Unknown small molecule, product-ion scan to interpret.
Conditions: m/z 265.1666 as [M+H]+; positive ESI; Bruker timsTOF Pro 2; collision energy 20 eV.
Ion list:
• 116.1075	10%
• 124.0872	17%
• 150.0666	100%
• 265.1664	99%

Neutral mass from [M+H]+: 265.1666 - 1.0073 = 264.1593 Da.
Q: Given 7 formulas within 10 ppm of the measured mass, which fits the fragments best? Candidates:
C13H20N4O2 +2.6 ppm, 100%
C11H25N2O3P -3.6 ppm, 100%
C8H21ClN8 +5.9 ppm, 87%
Candidate C13H20N4O2 preferred (+2.6 ppm, RDBE 6); candidates such as C11H25N2O3P achieve the same coverage only with more heteroatom kinds.
With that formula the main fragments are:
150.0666 C7H8N3O+, loss of C6H13NO
124.0872 C6H10N3+, loss of C7H11NO2
116.1075 C6H14NO+, loss of C7H7N3O
Note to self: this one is N(C(=O)NC1CCOC1(C)C)c1cnc(CC)nc1, C13H20N4O2.
